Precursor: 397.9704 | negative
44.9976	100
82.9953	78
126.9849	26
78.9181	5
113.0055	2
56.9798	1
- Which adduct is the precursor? [M+HCOO]-
- From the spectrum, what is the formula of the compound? C14H12BrNO3S
- Fragmentation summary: 44.9976 CHO2-
- Structure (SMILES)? c1cc(Br)ccc1CNC(=O)COC(=O)c1ccsc1
- MS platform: Orbitrap ID-X
- Collision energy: NCE 60%
